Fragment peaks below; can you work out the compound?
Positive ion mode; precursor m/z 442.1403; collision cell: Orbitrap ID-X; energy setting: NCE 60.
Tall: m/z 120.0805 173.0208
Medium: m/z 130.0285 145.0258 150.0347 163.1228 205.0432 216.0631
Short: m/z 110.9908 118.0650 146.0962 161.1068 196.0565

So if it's [M+H]+, the molecule itself is 442.1403 - 1.0073 = 441.1330 Da.
Taking C20H22F3N3O3S from the 124 candidates at 5 ppm (-0.8 ppm error, RDBE 10).
Main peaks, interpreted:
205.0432 C10H9N2OS+, loss of C10H14F3NO2
173.0208 C8H4F3O+, loss of C12H19N3O2S
163.1228 C10H15N2+, loss of C10H8F3NO3S
150.0347 C8H5FNO+, loss of C12H18F2N2O2S
145.0258 C7H4F3+, loss of C13H19N3O3S
130.0285 C8H4NO+, loss of C12H19F3N2O2S
120.0805 C8H10N+, loss of C12H13F3N2O3S
The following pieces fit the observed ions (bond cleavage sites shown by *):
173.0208 *C(=O)c1ccccc1C(F)(F)F
163.1228 *N1CCN(c2ccccc2)CC1
145.0258 *c1ccccc1C(F)(F)F
130.0285 *CNC(=O)c1ccccc1*
Annotation: c1ccccc1N1CCN(S(=O)(=O)CCNC(=O)c2ccccc2C(F)(F)F)CC1, C20H22F3N3O3S
